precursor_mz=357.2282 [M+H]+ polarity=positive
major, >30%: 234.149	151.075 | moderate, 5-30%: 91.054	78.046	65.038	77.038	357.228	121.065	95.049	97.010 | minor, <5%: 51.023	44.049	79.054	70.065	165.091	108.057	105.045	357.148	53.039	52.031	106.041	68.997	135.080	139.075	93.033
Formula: C20H28N4O2
Fragments: 234.149 C14H20NO2+, 151.075 C9H11O2+, 121.065 C8H9O+, 95.049 C6H7O+, 91.054 C7H7+, 78.046 C6H6+, 77.038 C6H5+, 65.038 C5H5+
Diagnostic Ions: 91.054 = benzyl/tropylium, 77.038 = phenyl
Smiles: COc1cc(CN2CCCC(N(C)c3ncc(C)cn3)C2)cc(OC)c1
Instrument: Orbitrap ID-X, MSn scans merged into one pseudo-MS2
Collision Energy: stepped or merged NCE 20/30/40/60
